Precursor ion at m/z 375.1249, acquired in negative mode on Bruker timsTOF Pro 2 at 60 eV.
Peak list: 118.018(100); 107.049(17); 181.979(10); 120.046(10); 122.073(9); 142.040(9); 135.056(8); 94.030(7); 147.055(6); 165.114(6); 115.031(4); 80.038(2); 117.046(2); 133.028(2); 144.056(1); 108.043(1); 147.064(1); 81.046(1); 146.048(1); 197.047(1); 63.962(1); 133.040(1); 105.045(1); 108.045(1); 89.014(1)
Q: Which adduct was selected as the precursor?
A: [M-H]-
Q: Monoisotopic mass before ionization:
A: 376.1318
Q: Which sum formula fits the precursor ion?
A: C16H19N6O3S-
Q: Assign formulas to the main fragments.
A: 165.114 C8H13N4-; 147.055 C8H7N2O-; 135.056 C7H7N2O-; 122.073 C6H8N3-; 115.031 C7H3N2-
Q: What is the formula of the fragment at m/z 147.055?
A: C8H7N2O-
Q: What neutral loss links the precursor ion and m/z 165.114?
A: C8H6N2O3S
Q: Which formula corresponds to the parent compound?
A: C16H20N6O3S
Q: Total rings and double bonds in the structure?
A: 10
Q: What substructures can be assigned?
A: tertiary amine, sulfonamide, pyridine, piperazine, imidazole
Q: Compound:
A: 4-({3-ethyl-[1,2]oxazolo[5,4-b]pyridin-5-yl}sulfonyl)-2-(1H-imidazol-2-yl)-1-methylpiperazine
Q: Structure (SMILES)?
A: CCc1noc2ncc(S(=O)(=O)N3CCN(C)C(c4ncc[nH]4)C3)cc12
